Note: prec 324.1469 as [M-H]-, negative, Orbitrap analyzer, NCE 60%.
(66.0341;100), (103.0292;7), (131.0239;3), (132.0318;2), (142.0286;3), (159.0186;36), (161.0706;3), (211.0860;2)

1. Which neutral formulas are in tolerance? C17H19N5O2 (+0.9 ppm), C14H28FNO2S2 (-1.1 ppm), C14H20FN5O3 (-2.6 ppm), C16H24ClN3O2 (-4.7 ppm); 15 CHNOPSFCl formulas within 5 ppm
2. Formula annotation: C17H19N5O2
3. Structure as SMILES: n1(C(C)C)nnc2ccc(NC(=O)CCn3cccc3)cc2c1=O
